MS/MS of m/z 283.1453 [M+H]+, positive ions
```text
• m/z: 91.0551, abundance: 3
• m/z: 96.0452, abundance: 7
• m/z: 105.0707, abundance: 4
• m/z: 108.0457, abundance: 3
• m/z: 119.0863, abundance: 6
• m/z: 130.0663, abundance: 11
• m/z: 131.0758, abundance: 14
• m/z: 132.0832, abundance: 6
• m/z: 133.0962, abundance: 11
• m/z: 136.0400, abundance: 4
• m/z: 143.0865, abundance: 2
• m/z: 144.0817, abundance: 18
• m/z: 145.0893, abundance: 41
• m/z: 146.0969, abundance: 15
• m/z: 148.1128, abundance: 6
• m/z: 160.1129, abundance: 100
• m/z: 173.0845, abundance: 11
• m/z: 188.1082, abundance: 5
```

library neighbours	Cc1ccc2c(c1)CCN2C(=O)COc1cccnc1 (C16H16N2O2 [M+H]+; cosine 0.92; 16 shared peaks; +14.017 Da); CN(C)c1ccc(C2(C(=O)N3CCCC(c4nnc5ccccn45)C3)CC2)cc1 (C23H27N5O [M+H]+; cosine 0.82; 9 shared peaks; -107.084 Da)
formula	C17H18N2O2
fragments	160.1129 C11H14N+; 145.0893 C10H11N+; 144.0817 C10H10N+
smiles	Cc1cc2c(cc1C)N(C(=O)COc1cccnc1)CC2
instrument	Bruker timsTOF Pro 2
collision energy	40 eV
